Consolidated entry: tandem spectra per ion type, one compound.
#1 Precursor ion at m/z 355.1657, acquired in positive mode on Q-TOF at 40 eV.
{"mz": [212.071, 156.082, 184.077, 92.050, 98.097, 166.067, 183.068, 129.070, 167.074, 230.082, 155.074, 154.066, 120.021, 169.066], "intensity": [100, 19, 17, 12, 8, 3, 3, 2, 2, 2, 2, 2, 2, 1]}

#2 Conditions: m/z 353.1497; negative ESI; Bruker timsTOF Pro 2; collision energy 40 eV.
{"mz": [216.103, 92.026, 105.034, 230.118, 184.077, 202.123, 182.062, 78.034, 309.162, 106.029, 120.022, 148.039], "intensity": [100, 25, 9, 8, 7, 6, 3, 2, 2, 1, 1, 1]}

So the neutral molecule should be 354.1584 from 355.1657 as [M+H]+; 354.1570 from 353.1497 as [M-H]-.
FORMULA	C20H22N2O4
FRAGMENTS	from the [M-H]- precursor, 230.118 C14H16NO2-, 216.103 C13H14NO2-, 184.077 C12H10NO-, 105.034 C7H5O-, 92.026 C6H4O-
SMILES	O=C(NC1(C(=O)O)CCCCC1)c1cccc(OCc2cccnc2)c1
NAME	1-{3-[(pyridin-3-yl)methoxy]benzamido}cyclohexane-1-carboxylic acid
